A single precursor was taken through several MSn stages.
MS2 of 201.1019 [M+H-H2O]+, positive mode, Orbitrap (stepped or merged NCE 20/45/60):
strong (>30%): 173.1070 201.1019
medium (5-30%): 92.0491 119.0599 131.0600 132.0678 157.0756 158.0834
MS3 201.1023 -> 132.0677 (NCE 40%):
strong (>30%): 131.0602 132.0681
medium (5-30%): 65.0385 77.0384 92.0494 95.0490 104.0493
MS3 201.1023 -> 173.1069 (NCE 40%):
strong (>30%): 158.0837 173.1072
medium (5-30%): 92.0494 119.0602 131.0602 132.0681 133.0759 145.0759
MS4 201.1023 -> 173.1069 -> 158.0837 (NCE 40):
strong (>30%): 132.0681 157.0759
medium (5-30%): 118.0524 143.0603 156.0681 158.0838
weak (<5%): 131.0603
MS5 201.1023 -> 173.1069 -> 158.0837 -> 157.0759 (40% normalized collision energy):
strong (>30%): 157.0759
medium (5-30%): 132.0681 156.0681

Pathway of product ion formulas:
C12H13N2O+ -(C4H5O)-> C8H8N2+
C12H13N2O+ -(CO)-> C11H13N2+ -(CH3)-> C10H10N2+ -(H)-> C10H9N2+
formula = C12H14N2O2
smiles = CC(C)(Cc1nc2ccccc2[nH]1)C(=O)O
